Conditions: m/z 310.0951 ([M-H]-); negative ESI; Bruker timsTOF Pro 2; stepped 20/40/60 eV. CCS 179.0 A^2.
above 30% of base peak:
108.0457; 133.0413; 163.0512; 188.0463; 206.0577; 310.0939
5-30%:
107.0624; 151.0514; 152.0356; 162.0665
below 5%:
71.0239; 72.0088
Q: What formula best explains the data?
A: C15H13N5O3
Q: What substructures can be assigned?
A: amide, pyridine
Q: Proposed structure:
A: Cc1ccc(C(=O)NCc2nc(-c3cccnc3)no2)c(=O)[nH]1
